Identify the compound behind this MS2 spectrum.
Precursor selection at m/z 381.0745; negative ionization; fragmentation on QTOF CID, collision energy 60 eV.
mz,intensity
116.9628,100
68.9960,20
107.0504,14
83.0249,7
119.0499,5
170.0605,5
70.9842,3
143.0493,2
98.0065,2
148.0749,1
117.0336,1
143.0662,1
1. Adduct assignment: [M+HCOO]-
2. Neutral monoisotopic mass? 336.0755
3. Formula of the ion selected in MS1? C14H16F3N2O5S-
4. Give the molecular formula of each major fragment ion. 116.9628 CF3OS-; 107.0504 C7H7O-; 68.9960 CF3-
5. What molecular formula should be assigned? C13H15F3N2O3S
6. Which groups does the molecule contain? urea, benzene ring, trifluoromethyl
7. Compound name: 1-(3,4-dihydro-2H-1-benzopyran-3-yl)-3-(2-trifluoromethanesulfinylethyl)urea
8. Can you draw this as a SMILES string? S(=O)(CCNC(=O)NC1COc2ccccc2C1)C(F)(F)F
